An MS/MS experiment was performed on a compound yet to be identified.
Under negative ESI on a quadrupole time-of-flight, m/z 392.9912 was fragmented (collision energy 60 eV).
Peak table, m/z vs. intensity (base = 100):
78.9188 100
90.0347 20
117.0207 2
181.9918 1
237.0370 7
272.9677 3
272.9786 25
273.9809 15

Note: [M-H]- assumed; M = 392.9912 + 1.0073 = 393.9985 Da.
Elemental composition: C16H15BrN2O3S, -0.5 ppm, RDBE 10.
Consistent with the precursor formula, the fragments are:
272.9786 C13H8BrNO-, loss of C3H6NO2S
90.0347 C6H4N-, loss of C10H10BrNO3S
78.9188 Br-, loss of C16H14N2O3S; bromide
Candidate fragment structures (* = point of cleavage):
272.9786 *c1cccc(NC(=O)c2cccc(Br)c2)c1
90.0347 *Nc1cccc(*)c1
The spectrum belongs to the C16H15BrN2O3S compound O=C(Nc1cccc(S(=O)(=O)NC2CC2)c1)c1cccc(Br)c1.
